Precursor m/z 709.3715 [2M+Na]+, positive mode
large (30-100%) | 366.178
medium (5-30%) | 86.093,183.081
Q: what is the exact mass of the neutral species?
343.1896
Identify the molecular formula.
C19H25N3O3
Determine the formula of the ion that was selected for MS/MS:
C38H50N6NaO6+
SMILES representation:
COC1(c2nnc(CN3CCCc4ccc(C)c(C)c43)o2)CCOC1
Instrument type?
Bruker timsTOF Pro 2
Collision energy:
20/40 eV combined
Collision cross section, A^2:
239.2
